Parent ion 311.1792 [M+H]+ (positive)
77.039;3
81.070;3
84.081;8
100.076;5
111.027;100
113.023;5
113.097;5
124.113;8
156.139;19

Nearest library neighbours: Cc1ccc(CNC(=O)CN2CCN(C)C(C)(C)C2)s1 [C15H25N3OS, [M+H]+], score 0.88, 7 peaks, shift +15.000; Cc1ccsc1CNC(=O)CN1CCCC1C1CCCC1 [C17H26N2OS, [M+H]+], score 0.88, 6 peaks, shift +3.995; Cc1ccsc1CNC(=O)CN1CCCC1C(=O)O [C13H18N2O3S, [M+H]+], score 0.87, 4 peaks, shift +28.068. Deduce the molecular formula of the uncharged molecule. C16H26N2O2S. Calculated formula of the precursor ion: C16H27N2O2S+. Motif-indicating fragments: 84.081 = tetrahydropyridinium (piperidine type). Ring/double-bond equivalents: 5. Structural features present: amide; methoxy; tertiary amine; piperidine; thiophene. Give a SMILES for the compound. COC1CCN(CC(=O)NCc2sccc2C)CC1(C)C. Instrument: Bruker timsTOF Pro 2. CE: 40 eV. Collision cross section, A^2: 179.9.
